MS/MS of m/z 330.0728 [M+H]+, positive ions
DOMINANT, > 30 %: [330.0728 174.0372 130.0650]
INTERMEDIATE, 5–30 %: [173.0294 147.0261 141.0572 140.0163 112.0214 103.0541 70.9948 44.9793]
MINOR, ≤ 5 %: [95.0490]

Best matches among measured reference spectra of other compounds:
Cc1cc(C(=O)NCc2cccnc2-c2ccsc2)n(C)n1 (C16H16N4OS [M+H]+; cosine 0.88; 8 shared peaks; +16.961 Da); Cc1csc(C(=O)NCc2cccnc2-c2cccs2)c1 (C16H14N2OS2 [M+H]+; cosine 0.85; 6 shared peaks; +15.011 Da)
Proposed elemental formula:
C16H15N3OS2
Exercise: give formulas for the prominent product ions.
174.0372 C10H8NS+, 173.0294 C10H7NS+, 140.0163 C6H6NOS+
What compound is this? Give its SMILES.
Cc1nc(C)c(C(=O)NCc2cccnc2-c2cccs2)s1
Instrument:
Orbitrap ID-X, MSn scans merged into one pseudo-MS2
Collision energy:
merged NCE 20/40/45/60
